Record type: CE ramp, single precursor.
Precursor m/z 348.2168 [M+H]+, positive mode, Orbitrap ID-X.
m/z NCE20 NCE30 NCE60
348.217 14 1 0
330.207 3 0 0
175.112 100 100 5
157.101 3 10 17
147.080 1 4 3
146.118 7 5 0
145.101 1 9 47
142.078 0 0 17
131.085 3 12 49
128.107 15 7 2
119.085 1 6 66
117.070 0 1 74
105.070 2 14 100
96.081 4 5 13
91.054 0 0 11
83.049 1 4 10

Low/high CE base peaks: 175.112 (C12H15O+) / 105.070 (C8H9+).
Fragments: 175.112 C12H15O+; 157.101 C12H13+; 145.101 C11H13+; 142.078 C11H10+; 131.085 C10H11+; 128.107 C7H14NO+; 119.085 C9H11+; 117.070 C9H9+
Formula: C20H29NO4
Smiles: O=C(N1CCC(O)(COC)CC1)C1(c2ccc(C)cc2)CCOCC1
